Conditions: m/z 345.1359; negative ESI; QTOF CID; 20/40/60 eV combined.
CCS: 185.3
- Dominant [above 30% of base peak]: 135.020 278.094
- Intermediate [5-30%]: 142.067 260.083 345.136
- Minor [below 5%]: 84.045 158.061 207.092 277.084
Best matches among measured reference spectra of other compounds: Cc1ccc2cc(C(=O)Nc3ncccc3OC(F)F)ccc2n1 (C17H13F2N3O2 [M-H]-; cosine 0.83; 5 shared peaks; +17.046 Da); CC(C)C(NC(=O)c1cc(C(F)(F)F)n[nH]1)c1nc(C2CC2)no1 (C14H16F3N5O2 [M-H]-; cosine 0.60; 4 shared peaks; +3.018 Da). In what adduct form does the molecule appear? [M-H]-. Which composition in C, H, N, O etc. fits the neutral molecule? C20H18N4O2. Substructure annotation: amide; nitrile; benzene ring; pyridine. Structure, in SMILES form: Cc1cc(C(=O)Nc2ncccc2OCCCC#N)c2ccccc2n1.
